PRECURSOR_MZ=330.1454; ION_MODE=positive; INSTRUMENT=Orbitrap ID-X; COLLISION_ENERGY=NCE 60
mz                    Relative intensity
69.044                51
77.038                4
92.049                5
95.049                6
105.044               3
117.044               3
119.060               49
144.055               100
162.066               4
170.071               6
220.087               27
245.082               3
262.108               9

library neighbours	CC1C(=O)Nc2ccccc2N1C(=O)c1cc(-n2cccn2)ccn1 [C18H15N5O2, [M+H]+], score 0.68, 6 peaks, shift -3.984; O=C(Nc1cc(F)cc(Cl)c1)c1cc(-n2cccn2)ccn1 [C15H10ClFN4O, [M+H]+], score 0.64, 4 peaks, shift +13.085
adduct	[M+H]+
formula	C18H15N7
fragments	262.108 C15H12N5+; 92.049 C6H6N+; 77.038 C6H5+; 69.044 C3H5N2+
diagnostic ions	77.038 = phenyl
smiles	c1ccc(Nc2nc(Nc3ccccc3)nc(-n3cccn3)n2)cc1
